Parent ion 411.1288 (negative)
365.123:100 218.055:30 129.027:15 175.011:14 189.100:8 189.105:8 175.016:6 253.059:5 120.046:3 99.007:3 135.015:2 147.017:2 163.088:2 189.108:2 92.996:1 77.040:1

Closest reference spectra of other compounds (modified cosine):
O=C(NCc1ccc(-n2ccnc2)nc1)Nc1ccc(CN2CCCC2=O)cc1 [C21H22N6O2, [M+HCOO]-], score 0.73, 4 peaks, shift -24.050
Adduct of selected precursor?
[M+HCOO]-
Give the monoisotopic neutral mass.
366.1304
What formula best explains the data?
C17H17F3N4O2
Which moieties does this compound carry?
amide, benzene ring, piperazine, pyrazole, trifluoromethyl
Best-matching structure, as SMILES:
O=C(Cn1ccc(C(F)(F)F)n1)N1CCN(C(=O)c2ccccc2)CC1
Instrument:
Bruker timsTOF Pro 2
Collision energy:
20/40/60 eV combined
Collision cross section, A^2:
194.6
